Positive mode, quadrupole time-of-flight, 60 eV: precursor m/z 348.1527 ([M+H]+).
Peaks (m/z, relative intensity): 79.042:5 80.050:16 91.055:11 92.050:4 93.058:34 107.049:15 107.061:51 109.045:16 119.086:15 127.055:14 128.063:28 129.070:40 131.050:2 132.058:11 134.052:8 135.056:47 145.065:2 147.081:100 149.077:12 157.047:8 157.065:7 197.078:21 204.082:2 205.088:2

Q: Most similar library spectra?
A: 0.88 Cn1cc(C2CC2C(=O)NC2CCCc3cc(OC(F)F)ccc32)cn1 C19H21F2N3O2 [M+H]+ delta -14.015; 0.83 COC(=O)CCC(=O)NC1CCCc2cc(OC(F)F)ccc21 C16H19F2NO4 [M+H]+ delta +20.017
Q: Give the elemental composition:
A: C18H19F2N3O2
Q: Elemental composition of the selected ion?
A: C18H20F2N3O2+
Q: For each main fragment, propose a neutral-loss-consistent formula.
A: 197.078 C11H11F2O+, 157.047 C8H7F2O+, 107.049 C7H7O+, 91.055 C7H7+, 80.050 C5H6N+
Q: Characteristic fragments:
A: 91.055 = benzyl/tropylium
Q: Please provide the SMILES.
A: O=C(NCc1ccncc1)NC1CCCc2cc(OC(F)F)ccc21
Q: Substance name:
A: 3-[6-(difluoromethoxy)-1,2,3,4-tetrahydronaphthalen-1-yl]-1-[(pyridin-4-yl)methyl]urea
